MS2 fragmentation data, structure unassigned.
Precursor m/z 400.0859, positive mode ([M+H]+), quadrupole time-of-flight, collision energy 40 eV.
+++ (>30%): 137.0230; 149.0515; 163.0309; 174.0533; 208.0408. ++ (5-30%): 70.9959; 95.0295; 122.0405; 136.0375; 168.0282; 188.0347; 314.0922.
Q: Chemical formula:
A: C16H13F4N5OS
Q: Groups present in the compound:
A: tertiary amine; benzene ring; pyrrolidine; trifluoromethyl; aryl fluoride
Q: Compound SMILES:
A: Fc1cccc(-c2noc(C3(C(F)(F)F)CCN(Cc4cnns4)C3)n2)c1
Q: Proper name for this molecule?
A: 3-(3-fluorophenyl)-5-{1-[(1,2,3-thiadiazol-5-yl)methyl]-3-(trifluoromethyl)pyrrolidin-3-yl}-1,2,4-oxadiazole
